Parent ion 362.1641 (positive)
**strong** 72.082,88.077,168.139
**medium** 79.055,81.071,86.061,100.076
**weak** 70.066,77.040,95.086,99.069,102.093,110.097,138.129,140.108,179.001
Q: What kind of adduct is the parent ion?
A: [M+H]+
Q: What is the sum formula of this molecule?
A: C19H24ClN3O2
Q: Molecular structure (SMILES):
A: c1c(NC(=O)CCN2CCOCC(C3CCC3)C2)ccc(C#N)c1Cl
Q: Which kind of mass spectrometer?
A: Bruker timsTOF Pro 2
Q: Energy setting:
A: 40 eV
Q: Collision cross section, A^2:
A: 195.6
